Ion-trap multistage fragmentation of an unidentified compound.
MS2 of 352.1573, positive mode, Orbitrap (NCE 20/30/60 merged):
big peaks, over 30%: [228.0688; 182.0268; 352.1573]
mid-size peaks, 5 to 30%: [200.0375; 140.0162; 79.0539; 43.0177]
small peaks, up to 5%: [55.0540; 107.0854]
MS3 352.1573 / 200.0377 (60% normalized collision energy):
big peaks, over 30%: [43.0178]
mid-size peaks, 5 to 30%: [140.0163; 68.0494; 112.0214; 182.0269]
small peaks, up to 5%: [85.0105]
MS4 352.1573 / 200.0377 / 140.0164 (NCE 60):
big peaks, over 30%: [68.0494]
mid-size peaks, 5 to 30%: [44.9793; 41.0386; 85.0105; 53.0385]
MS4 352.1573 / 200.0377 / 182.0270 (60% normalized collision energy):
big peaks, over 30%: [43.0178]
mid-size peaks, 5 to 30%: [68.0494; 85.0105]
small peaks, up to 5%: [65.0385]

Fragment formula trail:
C18H26NO4S+, minus C10H16O gives C8H10NO3S+, minus C2H4O2 gives C6H6NOS+
C18H26NO4S+, minus C10H16O gives C8H10NO3S+, minus H2O gives C8H8NO2S+
adduct	[M+H]+
formula	C18H25NO4S
smiles	O=C(C)c1sc(NC(=O)CCC2CCCC2)c(C(=O)OCC)c1C
